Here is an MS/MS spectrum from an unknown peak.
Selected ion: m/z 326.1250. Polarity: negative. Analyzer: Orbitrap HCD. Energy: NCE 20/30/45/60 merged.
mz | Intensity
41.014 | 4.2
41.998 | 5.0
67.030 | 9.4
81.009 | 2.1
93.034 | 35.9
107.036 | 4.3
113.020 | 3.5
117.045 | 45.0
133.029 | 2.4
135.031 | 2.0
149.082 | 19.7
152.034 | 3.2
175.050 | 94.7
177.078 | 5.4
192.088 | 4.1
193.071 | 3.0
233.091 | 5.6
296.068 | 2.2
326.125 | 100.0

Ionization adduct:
[M-H]-
What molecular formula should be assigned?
C16H17N5O3
Canonical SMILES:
CC(C)n1nccc1-c1nnc(NC(=O)COc2ccccc2)o1
